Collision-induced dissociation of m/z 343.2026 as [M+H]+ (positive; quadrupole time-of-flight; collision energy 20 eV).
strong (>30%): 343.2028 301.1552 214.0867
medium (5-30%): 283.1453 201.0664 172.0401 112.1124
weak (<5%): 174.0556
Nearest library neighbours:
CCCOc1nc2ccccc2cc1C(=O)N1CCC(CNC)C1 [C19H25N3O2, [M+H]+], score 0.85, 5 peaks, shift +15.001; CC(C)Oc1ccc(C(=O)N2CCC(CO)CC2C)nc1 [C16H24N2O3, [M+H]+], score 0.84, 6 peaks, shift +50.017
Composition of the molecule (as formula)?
C20H26N2O3
Determine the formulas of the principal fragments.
301.1552 C17H21N2O3+; 283.1453 C17H19N2O2+; 214.0867 C13H12NO2+; 201.0664 C11H9N2O2+; 172.0401 C10H6NO2+
Which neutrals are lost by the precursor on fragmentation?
C3H6 (propene) to 301.1552
Can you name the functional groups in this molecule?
amide, alcohol, benzene ring, pyridine, piperidine
Report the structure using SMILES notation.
CCCOc1nc2ccccc2cc1C(=O)N1CCC(O)C(C)(C)C1
